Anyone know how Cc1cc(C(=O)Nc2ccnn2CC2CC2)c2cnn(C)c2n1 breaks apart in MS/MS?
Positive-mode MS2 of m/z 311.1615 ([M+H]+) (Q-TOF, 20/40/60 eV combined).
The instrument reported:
Intense [above 30% of base peak]: 146.0721,239.1049,257.1154,269.1154,311.1619
Moderate [5-30%]: 119.0610,174.0673,176.0828,228.1140,293.1517
Faint [below 5%]: 92.0504,94.0409,105.0457,120.0566,148.0876,160.0882
CCS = 181.1
